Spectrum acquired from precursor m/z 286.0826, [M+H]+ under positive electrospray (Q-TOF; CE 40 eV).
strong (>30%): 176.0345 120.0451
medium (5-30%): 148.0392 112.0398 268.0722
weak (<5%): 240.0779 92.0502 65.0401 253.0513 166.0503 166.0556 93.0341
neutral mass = 285.0750
precursor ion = C14H12N3O4+
fragments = 268.0722 C14H10N3O3+; 240.0779 C13H10N3O2+; 176.0345 C9H6NO3+; 148.0392 C8H6NO2+; 120.0451 C7H6NO+
neutral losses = H2O (water) to 268.0722
formula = C14H11N3O4
rdbe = 11
groups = amide, phenol, benzene ring, pyridine
smiles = Cn1c(=O)oc2c(C(=O)Nc3ccncc3O)cccc21
name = N-(3-hydroxypyridin-4-yl)-3-methyl-2-oxo-2,3-dihydro-1,3-benzoxazole-7-carboxamide
